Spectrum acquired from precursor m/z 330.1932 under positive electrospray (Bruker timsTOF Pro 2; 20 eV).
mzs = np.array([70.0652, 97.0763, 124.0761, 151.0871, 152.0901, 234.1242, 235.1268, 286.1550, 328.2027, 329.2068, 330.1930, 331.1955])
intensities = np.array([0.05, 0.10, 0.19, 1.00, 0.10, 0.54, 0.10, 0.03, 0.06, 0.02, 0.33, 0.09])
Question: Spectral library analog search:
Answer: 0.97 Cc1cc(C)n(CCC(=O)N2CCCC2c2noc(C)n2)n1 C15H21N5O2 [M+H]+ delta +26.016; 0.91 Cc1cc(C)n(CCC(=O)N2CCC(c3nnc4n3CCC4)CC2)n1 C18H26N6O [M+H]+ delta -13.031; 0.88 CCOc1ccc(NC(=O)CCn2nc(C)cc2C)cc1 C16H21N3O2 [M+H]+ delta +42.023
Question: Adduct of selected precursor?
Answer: [M+H]+
Question: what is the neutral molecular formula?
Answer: C17H23N5O2
Question: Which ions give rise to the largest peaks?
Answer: 234.1242 C12H16N3O2+, 151.0871 C8H11N2O+, 124.0761 C7H10NO+, 97.0763 C5H9N2+, 70.0652 C4H8N+
Question: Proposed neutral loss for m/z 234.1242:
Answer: C5H8N2
Question: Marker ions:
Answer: 70.0652 = pyrrolinium (proline/pyrrolidine immonium)
Question: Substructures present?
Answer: amide, pyrrolidine, pyrazole
Question: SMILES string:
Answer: Cc1cc(C)n(CCC(=O)N2CCCC2c2noc(C3CC3)n2)n1
